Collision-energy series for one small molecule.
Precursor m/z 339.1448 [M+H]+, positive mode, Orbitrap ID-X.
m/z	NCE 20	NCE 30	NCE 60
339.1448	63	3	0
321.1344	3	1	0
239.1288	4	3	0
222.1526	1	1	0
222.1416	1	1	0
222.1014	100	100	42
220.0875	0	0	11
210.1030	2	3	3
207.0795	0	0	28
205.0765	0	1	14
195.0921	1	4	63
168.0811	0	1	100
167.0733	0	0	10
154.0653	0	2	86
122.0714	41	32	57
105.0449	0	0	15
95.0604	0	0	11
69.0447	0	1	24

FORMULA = C18H18N4O3
CLASS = Imidazopyridines
SMILES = OC(=O)CCC(=O)N1CCc2[nH]cnc2C1c1cccc2[nH]ccc12
